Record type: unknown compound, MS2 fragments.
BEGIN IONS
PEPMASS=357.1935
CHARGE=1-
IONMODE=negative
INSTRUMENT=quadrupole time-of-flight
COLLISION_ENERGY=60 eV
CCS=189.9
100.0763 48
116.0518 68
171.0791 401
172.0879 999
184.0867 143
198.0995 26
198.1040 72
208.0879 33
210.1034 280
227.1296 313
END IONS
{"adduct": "[M+HCOO]-", "formula": "C18H24N4O", "rdbe": "9", "smiles": "CC(C)CC(=O)NC1CCc2nnc(Cc3ccccc3)n2C1"}
